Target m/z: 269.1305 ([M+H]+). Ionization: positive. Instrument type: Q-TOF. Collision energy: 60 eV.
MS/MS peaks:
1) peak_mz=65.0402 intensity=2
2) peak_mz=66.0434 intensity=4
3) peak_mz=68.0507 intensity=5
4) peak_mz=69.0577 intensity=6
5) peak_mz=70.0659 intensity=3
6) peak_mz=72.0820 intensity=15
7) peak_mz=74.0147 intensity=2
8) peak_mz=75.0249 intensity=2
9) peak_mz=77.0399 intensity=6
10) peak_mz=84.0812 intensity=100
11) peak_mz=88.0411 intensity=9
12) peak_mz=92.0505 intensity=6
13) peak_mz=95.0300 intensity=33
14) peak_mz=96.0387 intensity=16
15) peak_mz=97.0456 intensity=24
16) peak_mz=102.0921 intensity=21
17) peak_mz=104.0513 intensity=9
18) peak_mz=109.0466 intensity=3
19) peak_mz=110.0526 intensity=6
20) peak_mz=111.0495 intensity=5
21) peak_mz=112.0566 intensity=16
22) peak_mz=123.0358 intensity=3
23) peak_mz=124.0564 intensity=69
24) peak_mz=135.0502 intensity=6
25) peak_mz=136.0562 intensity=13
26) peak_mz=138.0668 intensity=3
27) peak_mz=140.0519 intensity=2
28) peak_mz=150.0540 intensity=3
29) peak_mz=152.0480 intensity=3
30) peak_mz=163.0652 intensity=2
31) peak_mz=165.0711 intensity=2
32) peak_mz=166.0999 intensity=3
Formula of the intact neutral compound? C13H17FN2O3
Proposed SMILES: CCCC(NCC(=O)Nc1cccc(F)c1)C(=O)O
Proper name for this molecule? 2-({[(3-fluorophenyl)carbamoyl]methyl}amino)pentanoic acid
